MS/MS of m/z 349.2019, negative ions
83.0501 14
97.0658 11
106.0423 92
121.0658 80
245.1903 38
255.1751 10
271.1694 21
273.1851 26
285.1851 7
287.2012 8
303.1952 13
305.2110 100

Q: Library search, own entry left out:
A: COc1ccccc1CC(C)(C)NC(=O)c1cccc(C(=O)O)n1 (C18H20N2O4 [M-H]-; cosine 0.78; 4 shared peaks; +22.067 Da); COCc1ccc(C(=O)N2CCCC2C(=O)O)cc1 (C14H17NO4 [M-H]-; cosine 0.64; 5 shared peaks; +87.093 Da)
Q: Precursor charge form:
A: [M-H]-
Q: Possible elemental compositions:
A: C18H32F2O2S (+0.2 ppm), C20H30O5 (-0.4 ppm), C13H30N6O3S (-2.4 ppm), C21H31FOS (+3.5 ppm); 14 CHNOPSFCl formulas within 5 ppm
Q: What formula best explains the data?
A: C20H30O5
Q: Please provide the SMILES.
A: CC1C2=CC(=O)OC2(O)CC2C1C(O)CC1C(C)(CO)CCCC21C
Q: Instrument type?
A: Orbitrap ID-X
Q: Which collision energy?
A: NCE 60
